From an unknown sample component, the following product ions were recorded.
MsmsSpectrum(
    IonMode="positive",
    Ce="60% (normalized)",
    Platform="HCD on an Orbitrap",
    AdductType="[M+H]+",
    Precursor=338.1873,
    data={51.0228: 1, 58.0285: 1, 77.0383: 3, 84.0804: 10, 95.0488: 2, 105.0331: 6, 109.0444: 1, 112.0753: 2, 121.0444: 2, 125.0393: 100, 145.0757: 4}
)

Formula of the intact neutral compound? C17H24FN3O3. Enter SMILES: CCOc1ccc(CNC(=O)N2CCCC(C(=O)NC)C2)cc1F.
